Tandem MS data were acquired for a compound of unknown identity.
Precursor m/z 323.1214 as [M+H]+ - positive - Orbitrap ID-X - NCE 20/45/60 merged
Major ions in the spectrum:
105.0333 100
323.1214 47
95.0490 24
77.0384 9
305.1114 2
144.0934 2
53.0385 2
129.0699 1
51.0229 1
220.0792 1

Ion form [M+H]+; neutral M computed as 323.1214 - 1.0073 = 322.1141.
Candidates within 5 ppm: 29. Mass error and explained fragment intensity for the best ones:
C19H18N2OS +0.4 ppm, 100%
C11H14N8O4 +1.0 ppm, 100%
C9H16F2N8OS +1.7 ppm, 100%
C16H19FN2O2S -3.1 ppm, 100%
NOTE: C19H18N2OS and C11H14N8O4 tie on coverage -> reporting C19H18N2OS (+0.4 ppm, RDBE 12)
My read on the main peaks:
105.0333 C7H5O+, loss of C12H14N2S; benzoyl
77.0384 C6H5+, loss of C13H14N2OS; phenyl
The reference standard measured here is INH6, C19H18N2OS, Cc1cc(C)c(-c2csc(NC(=O)c3ccccc3)n2)c(C)c1.
